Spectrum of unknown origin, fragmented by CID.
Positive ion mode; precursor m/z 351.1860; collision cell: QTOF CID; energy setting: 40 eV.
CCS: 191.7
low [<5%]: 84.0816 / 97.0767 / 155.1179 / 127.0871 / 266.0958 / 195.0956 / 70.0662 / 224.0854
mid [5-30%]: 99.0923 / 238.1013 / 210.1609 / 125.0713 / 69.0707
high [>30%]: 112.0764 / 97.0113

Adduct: [M+H]+
Formula: C17H26N4O2S
Groups: amide, tertiary amine, urea, piperidine, piperazine, thiophene
Smiles: O=C(CN1CCN(C(=O)N2CCCCC2)CC1)NCc1cccs1
